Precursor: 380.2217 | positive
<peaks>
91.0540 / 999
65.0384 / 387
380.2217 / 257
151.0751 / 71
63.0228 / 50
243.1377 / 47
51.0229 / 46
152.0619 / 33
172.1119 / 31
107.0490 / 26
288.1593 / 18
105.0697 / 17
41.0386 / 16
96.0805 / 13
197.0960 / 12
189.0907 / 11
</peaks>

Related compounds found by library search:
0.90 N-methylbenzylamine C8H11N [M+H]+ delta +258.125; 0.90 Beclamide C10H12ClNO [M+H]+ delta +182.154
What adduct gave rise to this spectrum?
[M+H]+
Uncharged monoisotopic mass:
379.2147
What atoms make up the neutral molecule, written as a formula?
C24H29NO3
Assigned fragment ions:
243.1377 C16H19O2+; 172.1119 C12H14N+; 152.0619 C12H8+; 151.0751 C9H11O2+; 91.0540 C7H7+; 65.0384 C5H5+; 63.0228 C5H3+; 51.0229 C4H3+
Superclass/class:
Piperidines / Benzylpiperidines
Detected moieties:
ketone; methoxy; tertiary amine; benzene ring; piperidine
Which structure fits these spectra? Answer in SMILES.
c1ccccc1CN1CCC(CC2Cc3cc(OC)c(OC)cc3C2=O)CC1
Best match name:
donepezil
Instrument:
Orbitrap ID-X, MSn scans merged into one pseudo-MS2
Energy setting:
NCE 20/40/45/60 merged
